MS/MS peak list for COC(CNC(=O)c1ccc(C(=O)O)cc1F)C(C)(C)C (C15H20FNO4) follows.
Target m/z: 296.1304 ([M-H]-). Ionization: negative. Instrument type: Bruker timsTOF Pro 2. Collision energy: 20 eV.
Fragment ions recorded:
mz_values: [117.022, 200.107, 217.111, 232.134, 252.141, 296.131]
intensity_values: [24, 3, 16, 52, 100, 45]
assignment: ["C7H3NO-", "C13H14NO-", "C13H15NO2-", "C14H18NO2-", "C14H19FNO2-", "C15H19FNO4-"]
Collision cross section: 180.9
